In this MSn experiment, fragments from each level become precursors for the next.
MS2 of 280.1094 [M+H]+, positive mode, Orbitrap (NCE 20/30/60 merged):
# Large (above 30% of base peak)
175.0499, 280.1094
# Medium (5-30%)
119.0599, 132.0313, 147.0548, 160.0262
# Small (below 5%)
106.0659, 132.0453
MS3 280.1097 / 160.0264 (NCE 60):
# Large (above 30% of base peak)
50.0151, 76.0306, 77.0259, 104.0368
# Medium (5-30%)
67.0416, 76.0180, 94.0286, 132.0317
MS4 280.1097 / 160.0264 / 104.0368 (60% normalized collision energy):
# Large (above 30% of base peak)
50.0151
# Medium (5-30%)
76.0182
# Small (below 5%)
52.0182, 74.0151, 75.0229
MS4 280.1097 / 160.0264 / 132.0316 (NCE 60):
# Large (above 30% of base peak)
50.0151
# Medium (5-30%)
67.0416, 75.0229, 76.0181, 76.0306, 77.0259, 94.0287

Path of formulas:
C13H15FN3O3+, minus C5H11FNO gives C8H4N2O2+, minus C2O2 gives C6H4N2+
C13H15FN3O3+, minus C5H11FNO gives C8H4N2O2+, minus CO gives C7H4N2O+
- Which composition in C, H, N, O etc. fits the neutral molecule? C13H14FN3O3
- In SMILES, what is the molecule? COc1cccc2c(C(=O)N3CC(F)(CO)C3)cnn12
